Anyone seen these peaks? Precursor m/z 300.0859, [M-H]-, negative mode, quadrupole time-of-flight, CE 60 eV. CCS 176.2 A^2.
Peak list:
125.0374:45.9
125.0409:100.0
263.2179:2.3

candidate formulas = C10H20ClNO7 (+1.2 ppm), C14H14F3NO3 (+2.0 ppm), C8H17ClFN5O4 (-7.1 ppm); 44 CHNOPSFCl formulas within 10 ppm
formula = C14H14F3NO3
smiles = O=C(O)CCNC(=O)C1CC1c1cccc(C(F)(F)F)c1
name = 3-({2-[3-(trifluoromethyl)phenyl]cyclopropyl}formamido)propanoic acid
